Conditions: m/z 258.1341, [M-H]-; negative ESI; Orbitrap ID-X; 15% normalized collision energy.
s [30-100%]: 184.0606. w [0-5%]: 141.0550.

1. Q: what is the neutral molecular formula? C12H21NO5
2. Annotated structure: CC(C)(C)OC(=O)NC(C(=O)O)C1CCOCC1
